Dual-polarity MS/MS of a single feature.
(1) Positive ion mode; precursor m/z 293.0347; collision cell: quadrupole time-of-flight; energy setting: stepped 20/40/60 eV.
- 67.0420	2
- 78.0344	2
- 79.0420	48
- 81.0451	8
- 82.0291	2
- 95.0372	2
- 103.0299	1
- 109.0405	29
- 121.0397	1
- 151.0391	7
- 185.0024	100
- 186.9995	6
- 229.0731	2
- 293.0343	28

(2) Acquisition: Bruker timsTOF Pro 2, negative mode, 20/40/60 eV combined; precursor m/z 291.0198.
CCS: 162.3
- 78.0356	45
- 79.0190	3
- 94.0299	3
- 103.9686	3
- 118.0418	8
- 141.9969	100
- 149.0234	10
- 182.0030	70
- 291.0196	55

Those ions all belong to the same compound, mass 292.0274 from 293.0347 as [M+H]+, 292.0271 from 291.0198 as [M-H]-.
Formula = C11H8N4O4S
Fragments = from the [M+H]+ precursor, 109.0405 C5H5N2O+; 79.0420 C5H5N+
Name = N-[5-(furan-2-yl)-1,3,4-oxadiazol-2-yl]pyridine-3-sulfonamide
Smiles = O=S(=O)(Nc1nnc(-c2ccco2)o1)c1cccnc1
